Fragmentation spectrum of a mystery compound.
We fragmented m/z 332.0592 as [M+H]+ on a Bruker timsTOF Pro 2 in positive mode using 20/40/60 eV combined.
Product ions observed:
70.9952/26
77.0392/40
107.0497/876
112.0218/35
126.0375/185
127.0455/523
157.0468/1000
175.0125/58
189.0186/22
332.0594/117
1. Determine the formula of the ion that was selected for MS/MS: C14H16F2NO2S2+
2. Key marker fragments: 107.0497 = hydroxybenzyl
3. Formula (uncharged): C14H15F2NO2S2
4. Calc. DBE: 7
5. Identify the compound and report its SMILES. CCc1nc(CS(=O)Cc2ccc(OC(F)F)cc2)cs1
6. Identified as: 4-({[4-(difluoromethoxy)phenyl]methanesulfinyl}methyl)-2-ethyl-1,3-thiazole
